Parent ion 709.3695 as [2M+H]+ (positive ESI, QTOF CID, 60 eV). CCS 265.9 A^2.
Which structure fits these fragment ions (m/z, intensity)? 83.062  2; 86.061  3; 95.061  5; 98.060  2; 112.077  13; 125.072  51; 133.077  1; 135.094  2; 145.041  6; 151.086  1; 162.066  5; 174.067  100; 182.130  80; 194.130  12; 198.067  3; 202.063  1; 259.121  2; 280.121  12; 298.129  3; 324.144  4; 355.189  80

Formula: C18H22N6O2. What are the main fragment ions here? 355.189 C18H23N6O2+, 182.130 C9H16N3O+, 174.067 C9H8N3O+, 125.072 C6H9N2O+, 112.077 C6H10NO+. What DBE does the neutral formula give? 11. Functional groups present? tertiary amine; benzene ring; morpholine; pyrazole; pyrimidine. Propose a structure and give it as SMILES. CN1CCOC(CNc2nc3ccccc3c(=O)[nH]2)C1c1ccnn1C. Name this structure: 2-({[(2S,3S)-4-methyl-3-(1-methyl-1H-pyrazol-5-yl)morpholin-2-yl]methyl}amino)-3,4-dihydroquinazolin-4-one.
